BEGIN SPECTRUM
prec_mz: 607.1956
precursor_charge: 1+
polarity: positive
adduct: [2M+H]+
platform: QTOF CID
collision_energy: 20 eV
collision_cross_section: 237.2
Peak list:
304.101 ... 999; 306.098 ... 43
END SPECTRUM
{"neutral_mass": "303.0929", "formula": "C16H17NO3S", "fragments": "304.101 C16H18NO3S+", "rdbe": "9"}
